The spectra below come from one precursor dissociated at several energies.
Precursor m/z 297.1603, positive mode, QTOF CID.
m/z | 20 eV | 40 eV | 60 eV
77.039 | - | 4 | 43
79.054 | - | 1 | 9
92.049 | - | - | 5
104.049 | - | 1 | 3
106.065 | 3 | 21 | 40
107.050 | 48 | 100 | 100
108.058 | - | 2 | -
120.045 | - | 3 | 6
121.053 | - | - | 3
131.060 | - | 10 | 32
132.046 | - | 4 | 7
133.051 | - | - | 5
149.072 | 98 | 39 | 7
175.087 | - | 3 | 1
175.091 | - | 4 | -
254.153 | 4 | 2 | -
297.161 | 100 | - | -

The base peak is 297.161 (C18H21N2O2+) when the collision energy is low and 107.050 (C7H7O+) when it is high.
- Adduct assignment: [M+H]+
- Assign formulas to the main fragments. 149.072 C8H9N2O+, 131.060 C8H7N2+, 107.050 C7H7O+, 106.065 C7H8N+, 77.039 C6H5+
- Formula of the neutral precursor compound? C18H20N2O2
- Output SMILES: CC(CCc1ccc(O)cc1)Nc1ccc2c(c1)C(=O)NC2
